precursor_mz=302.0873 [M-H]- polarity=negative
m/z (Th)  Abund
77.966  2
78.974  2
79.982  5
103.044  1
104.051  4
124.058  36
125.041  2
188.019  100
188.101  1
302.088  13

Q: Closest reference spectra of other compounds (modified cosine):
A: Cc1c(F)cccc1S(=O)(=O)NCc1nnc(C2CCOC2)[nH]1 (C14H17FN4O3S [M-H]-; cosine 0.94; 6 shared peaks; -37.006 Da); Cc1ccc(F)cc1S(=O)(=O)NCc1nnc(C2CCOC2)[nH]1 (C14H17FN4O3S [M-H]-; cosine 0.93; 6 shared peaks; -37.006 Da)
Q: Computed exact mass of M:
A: 303.0941
Q: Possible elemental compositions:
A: C13H18FNO4S (+1.7 ppm), C13H19ClFN3S (-8.7 ppm), C10H18N5O2PS (+8.9 ppm), C10H20Cl2FN3O2 (+9.6 ppm); 43 CHNOPSFCl formulas within 10 ppm
Q: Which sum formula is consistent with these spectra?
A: C13H18FNO4S
Q: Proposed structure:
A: Cc1cc(F)cc(S(=O)(=O)NCC(C(=O)O)C(C)C)c1
Q: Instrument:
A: Bruker timsTOF Pro 2
Q: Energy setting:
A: 20/40/60 eV combined
Q: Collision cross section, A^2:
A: 165.4
